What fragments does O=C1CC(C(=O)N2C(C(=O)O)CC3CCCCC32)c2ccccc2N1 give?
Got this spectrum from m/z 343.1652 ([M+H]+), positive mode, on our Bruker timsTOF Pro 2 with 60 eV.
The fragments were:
strong (>30%): 124.112 [C8H14N+] 128.050 [C9H6N+] 147.063
medium (5-30%): 75.026 91.064 108.056 [C7H8O+] 146.063 171.023 201.077 [C12H11NO2+] 260.108
